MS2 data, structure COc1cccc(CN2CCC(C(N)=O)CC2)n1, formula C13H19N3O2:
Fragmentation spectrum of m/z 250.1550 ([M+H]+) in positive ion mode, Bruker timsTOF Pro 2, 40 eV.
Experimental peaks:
77.0395	21	C6H5+
79.0550	13	C6H7+
94.0658	16	C6H8N+
98.0605	11	C5H8NO+
110.0605	14	C6H8NO+
122.0606	100	C7H8NO+
141.1028	28	C7H13N2O+
233.1292	11	C13H17N2O2+
